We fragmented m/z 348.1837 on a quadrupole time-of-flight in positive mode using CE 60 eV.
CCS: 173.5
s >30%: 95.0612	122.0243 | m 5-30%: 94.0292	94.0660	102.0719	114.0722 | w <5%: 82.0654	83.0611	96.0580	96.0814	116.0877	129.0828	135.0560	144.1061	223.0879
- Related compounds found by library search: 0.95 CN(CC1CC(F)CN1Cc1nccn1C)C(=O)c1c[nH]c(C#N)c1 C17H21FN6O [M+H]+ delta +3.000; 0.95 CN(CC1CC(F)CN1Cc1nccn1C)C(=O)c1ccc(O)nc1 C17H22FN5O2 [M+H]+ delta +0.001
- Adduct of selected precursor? [M+H]+
- Which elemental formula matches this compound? C17H22FN5O2
- Annotate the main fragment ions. 122.0243 C6H4NO2+; 116.0877 C6H11FN+; 114.0722 C6H9FN+; 102.0719 C5H9FN+; 94.0292 C5H4NO+
- Loss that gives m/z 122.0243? C11H19FN4
- Which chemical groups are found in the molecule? amide; tertiary amine; pyridine; pyrrolidine; imidazole
- Putative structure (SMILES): CN(CC1CC(F)CN1Cc1nccn1C)C(=O)c1cccnc1O
